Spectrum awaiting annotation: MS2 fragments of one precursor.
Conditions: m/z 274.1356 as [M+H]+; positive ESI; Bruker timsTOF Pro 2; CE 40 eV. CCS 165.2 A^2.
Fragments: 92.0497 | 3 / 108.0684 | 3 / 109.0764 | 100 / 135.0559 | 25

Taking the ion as [M+H]+, the neutral mass is 274.1356 - 1.0073 = 273.1283 Da.
Of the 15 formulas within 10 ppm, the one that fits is C15H16FN3O (+2.1 ppm, RDBE 9).
The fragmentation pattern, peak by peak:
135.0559 C7H7N2O+, loss of C8H10FN
109.0764 C6H9N2+, loss of C9H8FNO
Substructures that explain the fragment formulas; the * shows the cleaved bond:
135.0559 *C(=O)Nc1ccncc1C
109.0764 *Nc1ccncc1C
So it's Cc1cnccc1NC(=O)NCCc1cccc(F)c1, which fits C15H16FN3O.
